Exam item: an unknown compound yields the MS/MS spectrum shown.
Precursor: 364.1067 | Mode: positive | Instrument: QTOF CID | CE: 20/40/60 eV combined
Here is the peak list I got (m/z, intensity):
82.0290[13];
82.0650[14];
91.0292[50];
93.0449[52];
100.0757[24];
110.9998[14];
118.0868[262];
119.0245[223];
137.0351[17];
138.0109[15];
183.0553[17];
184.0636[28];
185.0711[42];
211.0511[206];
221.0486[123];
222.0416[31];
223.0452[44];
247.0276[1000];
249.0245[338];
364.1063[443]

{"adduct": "[M+H]+", "neutral_mass": "363.0986", "precursor_ion": "C17H19ClN3O4+", "fragments": "247.0276 C12H8ClN2O2+, 221.0486 C11H10ClN2O+, 211.0511 C12H7N2O2+, 119.0245 C6H3N2O+, 118.0868 C5H12NO2+", "formula": "C17H18ClN3O4", "rdbe": "10", "groups": "alcohol, urea, benzene ring, pyridine, pyrrolidine, aryl chloride", "smiles": "O=C(Nc1ccnc(Oc2ccccc2Cl)c1)N1CC(O)CC1CO"}
